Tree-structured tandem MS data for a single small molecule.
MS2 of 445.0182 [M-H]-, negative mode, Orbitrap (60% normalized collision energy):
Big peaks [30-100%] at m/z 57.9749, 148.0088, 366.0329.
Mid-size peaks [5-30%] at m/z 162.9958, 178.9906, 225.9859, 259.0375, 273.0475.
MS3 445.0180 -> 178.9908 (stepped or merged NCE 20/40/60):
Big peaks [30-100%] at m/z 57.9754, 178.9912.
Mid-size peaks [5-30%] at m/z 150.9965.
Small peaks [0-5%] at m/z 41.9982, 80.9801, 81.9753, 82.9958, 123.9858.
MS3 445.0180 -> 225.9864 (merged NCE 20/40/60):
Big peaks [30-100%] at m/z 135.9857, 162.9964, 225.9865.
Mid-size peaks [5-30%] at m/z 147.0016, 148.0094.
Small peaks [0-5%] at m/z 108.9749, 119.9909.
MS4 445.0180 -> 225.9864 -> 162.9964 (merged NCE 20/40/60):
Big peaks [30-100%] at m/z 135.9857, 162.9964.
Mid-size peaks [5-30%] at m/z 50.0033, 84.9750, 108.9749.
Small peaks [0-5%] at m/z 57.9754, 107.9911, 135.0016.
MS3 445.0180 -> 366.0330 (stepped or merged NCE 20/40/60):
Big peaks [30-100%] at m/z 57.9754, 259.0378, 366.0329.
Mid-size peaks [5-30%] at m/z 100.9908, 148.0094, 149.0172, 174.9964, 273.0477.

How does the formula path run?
C19H14ClN4O3S2- -(CH3O2S)-> C18H11ClN4OS-
Q: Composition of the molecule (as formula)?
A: C19H15ClN4O3S2
Q: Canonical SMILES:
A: CS(=O)(=O)c1ccc2nc(NC(=O)c3cccc(Cn4cc(Cl)cn4)c3)sc2c1
